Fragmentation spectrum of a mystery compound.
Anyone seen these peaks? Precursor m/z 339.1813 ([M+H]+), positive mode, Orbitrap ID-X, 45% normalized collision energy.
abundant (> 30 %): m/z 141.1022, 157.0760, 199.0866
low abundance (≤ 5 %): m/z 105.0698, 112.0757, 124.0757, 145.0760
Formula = C19H22N4O2
Smiles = O=C1CC2(CCN(C(=O)CCc3cnn(-c4ccccc4)c3)C2)CN1
